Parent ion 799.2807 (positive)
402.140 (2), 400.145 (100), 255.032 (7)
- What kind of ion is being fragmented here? [2M+H]+
- Formula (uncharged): C21H22ClN3O3
- Main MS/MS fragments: 255.032 C14H8ClN2O+
- RDB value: 12
- SMILES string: O=C(c1ccc2ncn(-c3ccc(Cl)cc3)c2c1)N1CCC(OCCO)CC1
- MS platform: Bruker timsTOF Pro 2
- CE: stepped 20/40/60 eV
- Collision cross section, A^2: 287.1
